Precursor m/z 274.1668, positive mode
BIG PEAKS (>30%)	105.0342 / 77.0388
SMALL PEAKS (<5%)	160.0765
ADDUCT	[M+H]+
FORMULA	C14H19N5O
FRAGMENTS	105.0342 C7H5O+, 77.0388 C6H5+
SMILES	CCCCn1nnc(CN(C)C(=O)c2ccccc2)n1
INSTRUMENT	Bruker timsTOF Pro 2
COLLISION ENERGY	40 eV
CCS	166.3
